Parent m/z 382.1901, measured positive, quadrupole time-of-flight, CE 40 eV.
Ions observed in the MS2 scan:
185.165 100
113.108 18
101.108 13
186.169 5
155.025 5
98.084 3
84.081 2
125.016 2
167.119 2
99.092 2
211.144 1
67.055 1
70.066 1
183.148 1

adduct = [M+H]+
formula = C19H28ClN3O3
smiles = c1(OC)ccc(Cl)cc1CNC(=O)N1CCN(C2CCOCC2)CC1C
